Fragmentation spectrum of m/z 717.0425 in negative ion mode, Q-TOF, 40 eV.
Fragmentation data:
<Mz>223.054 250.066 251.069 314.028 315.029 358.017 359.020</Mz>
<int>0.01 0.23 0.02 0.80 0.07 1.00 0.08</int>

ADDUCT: [2M-H]-
FORMULA: C12H13N3O6S2
FRAGMENTS: 358.017 C12H12N3O6S2-; 314.028 C11H12N3O4S2-
RDBE: 8
NAME: 4-(4-methanesulfonylbenzenesulfonamido)-1-methyl-1H-pyrazole-5-carboxylic acid
SMILES: Cn1ncc(NS(=O)(=O)c2ccc(S(C)(=O)=O)cc2)c1C(=O)O
